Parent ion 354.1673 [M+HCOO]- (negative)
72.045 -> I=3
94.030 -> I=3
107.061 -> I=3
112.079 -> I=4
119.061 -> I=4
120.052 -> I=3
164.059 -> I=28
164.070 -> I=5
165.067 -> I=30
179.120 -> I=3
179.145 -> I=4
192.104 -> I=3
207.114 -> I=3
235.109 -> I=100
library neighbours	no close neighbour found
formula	C15H23N3O4
precursor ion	C16H24N3O6-
fragments	235.109 C12H15N2O3-, 165.067 C8H9N2O2-, 164.070 C9H10NO2-, 119.061 C7H7N2-, 112.079 C6H10NO-
smiles	CCCc1nc(C(=O)N2CCCC(O)(CC(=O)NC)C2)co1
instrument	Bruker timsTOF Pro 2
collision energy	40 eV
ccs	183.1
